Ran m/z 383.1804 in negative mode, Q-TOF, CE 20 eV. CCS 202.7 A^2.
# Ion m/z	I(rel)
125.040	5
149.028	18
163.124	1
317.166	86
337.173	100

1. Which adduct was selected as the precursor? [M+HCOO]-
2. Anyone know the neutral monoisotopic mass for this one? 338.1806
3. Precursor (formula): C19H25F2N2O4-
4. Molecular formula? C18H24F2N2O2
5. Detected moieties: amide, tertiary amine, benzene ring, piperidine, aryl fluoride
6. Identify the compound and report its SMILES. CN1CCC(C2OCCC2C(=O)NCc2ccc(F)cc2F)CC1
